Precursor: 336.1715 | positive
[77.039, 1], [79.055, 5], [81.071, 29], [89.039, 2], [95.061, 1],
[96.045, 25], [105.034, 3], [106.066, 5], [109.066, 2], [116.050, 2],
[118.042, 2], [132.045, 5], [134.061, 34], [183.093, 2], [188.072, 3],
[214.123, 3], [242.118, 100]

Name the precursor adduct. [M+H]+. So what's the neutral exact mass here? 335.1634. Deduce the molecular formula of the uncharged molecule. C20H21N3O2. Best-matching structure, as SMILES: O=C(Nc1ccncc1)c1ccc(CNC(=O)C2CC=CCC2)cc1. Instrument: Bruker timsTOF Pro 2. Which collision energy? 40 eV. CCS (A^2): 199.5.
